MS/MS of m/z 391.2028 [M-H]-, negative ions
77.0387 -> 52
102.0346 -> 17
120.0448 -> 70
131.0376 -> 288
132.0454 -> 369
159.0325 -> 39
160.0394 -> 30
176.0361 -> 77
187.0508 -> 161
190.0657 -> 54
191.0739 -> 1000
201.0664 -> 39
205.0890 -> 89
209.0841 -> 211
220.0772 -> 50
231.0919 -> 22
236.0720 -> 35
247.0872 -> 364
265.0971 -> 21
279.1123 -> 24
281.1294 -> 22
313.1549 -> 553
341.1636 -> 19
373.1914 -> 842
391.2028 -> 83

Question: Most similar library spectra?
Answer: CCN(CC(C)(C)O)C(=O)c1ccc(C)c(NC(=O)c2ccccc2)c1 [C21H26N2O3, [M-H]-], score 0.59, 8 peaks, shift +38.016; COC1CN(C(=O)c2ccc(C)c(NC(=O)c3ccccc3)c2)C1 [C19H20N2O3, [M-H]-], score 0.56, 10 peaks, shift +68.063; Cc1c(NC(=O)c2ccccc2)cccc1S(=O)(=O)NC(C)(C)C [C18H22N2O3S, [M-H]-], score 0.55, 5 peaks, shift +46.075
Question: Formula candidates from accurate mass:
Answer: C24H28N2O3 (+0.2 ppm), C20H34ClFO4 (-7.4 ppm), C12H25F5N8O (+7.5 ppm), C20H32N4S2 (+8.3 ppm), C21H32N2O3S (-8.4 ppm); 66 CHNOPSFCl formulas within 10 ppm
Question: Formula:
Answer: C24H28N2O3
Question: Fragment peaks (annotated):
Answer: 373.1914 C24H25N2O2-, 313.1549 C18H21N2O3-, 191.0739 C14H9N-
Question: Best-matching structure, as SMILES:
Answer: Cc1ccc(C(=O)N2CCOC3(CCCCC3)C2)cc1NC(=O)c1ccccc1
Question: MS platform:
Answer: Bruker timsTOF Pro 2
Question: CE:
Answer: 60 eV
Question: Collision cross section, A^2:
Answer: 198.8
